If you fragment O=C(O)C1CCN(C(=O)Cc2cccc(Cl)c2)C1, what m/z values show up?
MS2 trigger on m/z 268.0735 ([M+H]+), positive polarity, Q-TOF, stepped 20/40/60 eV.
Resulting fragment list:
(70.065,3.1) C4H8N+|(89.039,10.4) C7H5+|(98.060,27.4) C5H8NO+|(99.000,5.8)|(116.071,46.9) C5H10NO2+|(125.016,100.0) C7H6Cl+|(250.063,4.1) C13H13ClNO2+|(268.074,52.4) C13H15ClNO3+
Collision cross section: 160.2
